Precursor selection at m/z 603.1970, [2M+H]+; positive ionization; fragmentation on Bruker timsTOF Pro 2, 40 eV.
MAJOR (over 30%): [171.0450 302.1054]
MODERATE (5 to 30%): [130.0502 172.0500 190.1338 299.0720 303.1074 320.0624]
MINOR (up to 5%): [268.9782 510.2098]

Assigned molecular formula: C16H15NO5
What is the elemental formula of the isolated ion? C32H31N2O10+
SMILES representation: O=C(O)C1COCCN1C(=O)c1cccc(-c2ccoc2)c1
